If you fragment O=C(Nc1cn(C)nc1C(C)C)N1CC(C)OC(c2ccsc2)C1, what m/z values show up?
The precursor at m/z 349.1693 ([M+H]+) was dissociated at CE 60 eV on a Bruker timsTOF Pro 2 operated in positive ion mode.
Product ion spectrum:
81.0459   7.8
82.0531   5.4
96.0568   7.8
97.0116   5.3
97.0408   4.7
107.0247   3.0
111.0273   2.2
124.0515   100.0
150.0670   3.9
151.0744   3.5
166.0983   15.9
